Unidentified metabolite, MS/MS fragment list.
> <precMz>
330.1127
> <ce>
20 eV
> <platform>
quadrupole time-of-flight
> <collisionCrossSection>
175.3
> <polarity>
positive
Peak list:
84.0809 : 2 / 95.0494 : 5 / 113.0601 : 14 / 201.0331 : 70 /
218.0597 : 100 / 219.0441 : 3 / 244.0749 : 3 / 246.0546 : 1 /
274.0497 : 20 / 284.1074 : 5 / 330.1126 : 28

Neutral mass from [M+H]+: 330.1127 - 1.0073 = 329.1054 Da.
Accurate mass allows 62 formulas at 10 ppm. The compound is C13H19N3O5S (+2.7 ppm, 6 rings plus double bonds).
Main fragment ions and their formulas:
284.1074 C12H18N3O3S+, loss of formic acid (or H2O + CO) (CH2O2)
274.0497 C9H12N3O5S+, loss of C4H8
218.0597 C7H12N3O3S+, loss of C6H8O2
201.0331 C7H9N2O3S+, loss of C6H11NO2
113.0601 C6H9O2+, loss of C7H11N3O3S
95.0494 C6H7O+, loss of C7H13N3O4S
ID: C=C(C)CC(NS(=O)(=O)c1cnn(C2CCOC2)c1)C(=O)O  FORMULA: C13H19N3O5S
